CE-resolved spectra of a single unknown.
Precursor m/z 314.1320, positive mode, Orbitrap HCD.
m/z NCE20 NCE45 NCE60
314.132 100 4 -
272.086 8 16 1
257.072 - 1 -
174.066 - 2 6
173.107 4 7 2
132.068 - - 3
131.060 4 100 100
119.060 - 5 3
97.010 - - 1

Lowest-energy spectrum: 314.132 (C17H20N3OS+) on top. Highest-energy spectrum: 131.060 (C8H7N2+) on top.
- Which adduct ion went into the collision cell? [M+H]+
- Formula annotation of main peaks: 272.086 C14H14N3OS+; 131.060 C8H7N2+
- Formula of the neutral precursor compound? C17H19N3OS
- Candidate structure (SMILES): C(NC(=O)Cc1ccsc1)c1ccc2c(c1)ncn2C(C)C
- What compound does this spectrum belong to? N-{[1-(PROPAN-2-YL)-1H-1,3-BENZODIAZOL-5-YL]METHYL}-2-(THIOPHEN-3-YL)ACETAMIDE
